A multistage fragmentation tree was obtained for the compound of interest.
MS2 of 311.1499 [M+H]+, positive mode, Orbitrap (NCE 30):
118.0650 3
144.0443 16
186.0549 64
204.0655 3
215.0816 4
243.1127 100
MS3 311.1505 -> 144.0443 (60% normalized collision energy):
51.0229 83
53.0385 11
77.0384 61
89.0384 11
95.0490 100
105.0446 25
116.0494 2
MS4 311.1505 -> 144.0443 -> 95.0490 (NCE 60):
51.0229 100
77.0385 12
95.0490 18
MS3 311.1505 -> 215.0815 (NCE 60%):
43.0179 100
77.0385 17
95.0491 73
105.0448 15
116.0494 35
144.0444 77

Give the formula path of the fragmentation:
C17H19N4O2+ -(C8H13N3O)-> C9H6NO+
C17H19N4O2+ -(C5H8N2)-> C12H11N2O2+
Q: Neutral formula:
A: C17H18N4O2
Q: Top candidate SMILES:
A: Cc1onc(-c2ccccc2)c1C(=O)NCCCn1ccnc1
